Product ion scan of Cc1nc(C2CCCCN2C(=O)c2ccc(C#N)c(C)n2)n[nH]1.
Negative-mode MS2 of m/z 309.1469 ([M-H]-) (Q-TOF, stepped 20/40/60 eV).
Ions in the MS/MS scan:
mz,intensity,formula
117.0454,37,C7H5N2-
121.0646,30,
132.0567,86,C7H6N3-
148.0877,606,C8H10N3-
160.0522,227,C8H6N3O-
191.0946,47,C9H11N4O-
309.1464,999,C16H17N6O-
CCS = 184.6
